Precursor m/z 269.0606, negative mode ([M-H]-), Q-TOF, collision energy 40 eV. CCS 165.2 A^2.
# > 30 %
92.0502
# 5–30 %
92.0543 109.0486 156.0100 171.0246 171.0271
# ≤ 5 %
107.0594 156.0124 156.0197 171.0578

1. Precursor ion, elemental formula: C11H13N2O4S-
2. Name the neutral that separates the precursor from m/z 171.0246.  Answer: C5H6O2
3. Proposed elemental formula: C11H14N2O4S
4. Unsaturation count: 6
5. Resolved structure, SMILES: Cc1ccc(S(=O)(=O)NC2CC(C(=O)O)C2)cn1
